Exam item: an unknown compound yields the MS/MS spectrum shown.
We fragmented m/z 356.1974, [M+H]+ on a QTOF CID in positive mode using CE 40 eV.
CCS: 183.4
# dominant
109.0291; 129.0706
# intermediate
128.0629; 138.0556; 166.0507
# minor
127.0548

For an [M+H]+ ion, the uncharged species has mass 356.1974 - 1.0073 = 355.1901 Da.
45 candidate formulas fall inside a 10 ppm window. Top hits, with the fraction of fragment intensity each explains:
C20H25N3O3 +1.5 ppm, 100%
C17H26FN3O4 -1.7 ppm, 98%
C18H30NO4P -3.2 ppm, 98%
C20H25N3O3 accounts for the largest share of fragment intensity and is selected (+1.5 ppm, RDBE 10).
How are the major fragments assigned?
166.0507 C8H8NO3+, loss of C12H18N2
138.0556 C7H8NO2+, loss of C13H18N2O
129.0706 C10H9+, loss of C10H17N3O3
128.0629 C10H8+, loss of C10H18N3O3
109.0291 C6H5O2+, loss of C14H21N3O
Which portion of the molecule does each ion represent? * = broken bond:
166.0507 *C(=O)CNC(=O)c1ccoc1C
138.0556 *CNC(=O)c1ccoc1C
129.0706 *CC1(*)Cc2ccccc2C1
128.0629 *CC1(*)Cc2ccccc2C1
Identification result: N-{[2-(dimethylamino)-2,3-dihydro-1H-inden-2-yl]methyl}-2-[(2-methylfuran-3-yl)formamido]acetamide (C20H25N3O3) with SMILES Cc1occc1C(=O)NCC(=O)NCC1(N(C)C)Cc2ccccc2C1.
